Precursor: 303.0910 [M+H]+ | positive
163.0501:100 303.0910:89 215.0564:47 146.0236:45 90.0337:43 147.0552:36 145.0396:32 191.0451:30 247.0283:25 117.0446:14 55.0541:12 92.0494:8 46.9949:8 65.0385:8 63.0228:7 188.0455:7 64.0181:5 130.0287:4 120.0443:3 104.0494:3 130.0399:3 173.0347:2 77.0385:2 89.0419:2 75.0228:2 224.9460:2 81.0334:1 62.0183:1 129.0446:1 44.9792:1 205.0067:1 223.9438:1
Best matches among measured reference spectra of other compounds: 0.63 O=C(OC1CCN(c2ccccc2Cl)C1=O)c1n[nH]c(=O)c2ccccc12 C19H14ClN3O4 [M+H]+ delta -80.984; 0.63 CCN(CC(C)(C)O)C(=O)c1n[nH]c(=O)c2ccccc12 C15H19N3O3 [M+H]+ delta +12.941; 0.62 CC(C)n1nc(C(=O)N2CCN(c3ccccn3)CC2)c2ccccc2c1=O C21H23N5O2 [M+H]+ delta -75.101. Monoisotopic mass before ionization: 302.0837. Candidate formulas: C14H14N4O2S (-0.1 ppm), C12H16FN2O4P (+1.8 ppm), C9H17F3N4S2 (-3.1 ppm), C9H18O11 (-3.9 ppm), C12H21Cl2FO3 (-4.8 ppm); 26 CHNOPSFCl formulas within 5 ppm. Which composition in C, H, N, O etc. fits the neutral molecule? C14H14N4O2S. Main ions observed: 247.0283 C10H7N4O2S+; 215.0564 C10H7N4O2+; 55.0541 C4H7+; 46.9949 CH3S+. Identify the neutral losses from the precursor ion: C4H8 (butene) to 247.0283. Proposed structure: c1(=O)nc(SCCCC)[nH]n2c(=O)c3ccccc3nc12. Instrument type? Orbitrap ID-X, MSn scans merged into one pseudo-MS2. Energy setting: NCE 20/30/40/60 merged.
